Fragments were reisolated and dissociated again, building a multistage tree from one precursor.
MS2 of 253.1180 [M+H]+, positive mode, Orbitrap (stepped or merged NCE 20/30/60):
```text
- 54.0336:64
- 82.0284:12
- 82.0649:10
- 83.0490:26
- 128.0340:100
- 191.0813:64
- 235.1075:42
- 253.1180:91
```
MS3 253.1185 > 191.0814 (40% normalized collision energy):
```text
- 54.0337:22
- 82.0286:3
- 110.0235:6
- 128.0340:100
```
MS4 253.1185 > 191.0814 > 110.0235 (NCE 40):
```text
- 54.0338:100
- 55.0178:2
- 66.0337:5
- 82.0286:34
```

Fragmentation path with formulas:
C12H17N2O4+ -(C2H6O2)-> C10H11N2O2+ -(C5H7N)-> C5H4NO2+
Molecular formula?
C12H16N2O4
Candidate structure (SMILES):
Cc1nc(C(=O)N2CCC(CC(=O)O)CC2)co1
